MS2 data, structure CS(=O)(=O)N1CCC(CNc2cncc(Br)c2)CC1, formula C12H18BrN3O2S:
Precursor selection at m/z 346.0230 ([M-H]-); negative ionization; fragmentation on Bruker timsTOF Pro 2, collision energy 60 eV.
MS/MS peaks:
| mass/charge | Abund |
| ---: | ---: |
| 78.9186 | 1000 |
| 78.9746 | 80 |
| 170.9540 | 147 |
CCS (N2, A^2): 172.1
